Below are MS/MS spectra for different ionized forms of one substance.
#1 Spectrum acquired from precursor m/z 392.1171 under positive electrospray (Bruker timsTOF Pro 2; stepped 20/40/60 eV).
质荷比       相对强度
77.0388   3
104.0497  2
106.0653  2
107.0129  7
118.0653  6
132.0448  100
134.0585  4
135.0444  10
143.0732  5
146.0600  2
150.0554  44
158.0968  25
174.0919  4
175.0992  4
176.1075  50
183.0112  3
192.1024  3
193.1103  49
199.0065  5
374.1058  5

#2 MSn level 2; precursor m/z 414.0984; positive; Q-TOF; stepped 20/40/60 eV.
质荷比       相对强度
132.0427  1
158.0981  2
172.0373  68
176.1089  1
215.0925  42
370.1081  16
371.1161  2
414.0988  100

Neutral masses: 391.1098 from 392.1171 as [M+H]+, 391.1092 from 414.0984 as [M+Na]+.
{"formula": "C19H21NO6S", "fragments": "from the [M+Na]+ precursor, 370.1081 C18H21NNaO4S+; 172.0373 C8H7NNaO2+", "smiles": "CCCCN(c1ccccc1C(=O)O)S(=O)(=O)c1ccc2c(c1)OCCO2"}
